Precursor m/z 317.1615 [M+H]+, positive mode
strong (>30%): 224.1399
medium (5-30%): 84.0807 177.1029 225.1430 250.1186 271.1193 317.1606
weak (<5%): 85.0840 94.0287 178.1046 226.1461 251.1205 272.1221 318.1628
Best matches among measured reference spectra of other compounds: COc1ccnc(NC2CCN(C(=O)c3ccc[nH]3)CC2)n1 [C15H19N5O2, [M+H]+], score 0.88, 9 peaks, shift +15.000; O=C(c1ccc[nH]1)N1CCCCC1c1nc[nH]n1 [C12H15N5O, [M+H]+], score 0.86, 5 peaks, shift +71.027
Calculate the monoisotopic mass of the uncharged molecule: 316.1535
Write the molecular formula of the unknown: C16H20N4O3
Any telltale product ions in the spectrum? 84.0807 = tetrahydropyridinium (piperidine type)
Proposed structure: CCOC(=O)c1cnn(C2CCCN(C(=O)c3ccc[nH]3)C2)c1
Record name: ethyl 1-[1-(1H-pyrrole-2-carbonyl)piperidin-3-yl]-1H-pyrazole-4-carboxylate
MS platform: Bruker timsTOF Pro 2
Which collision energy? 20 eV
CCS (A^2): 176.7
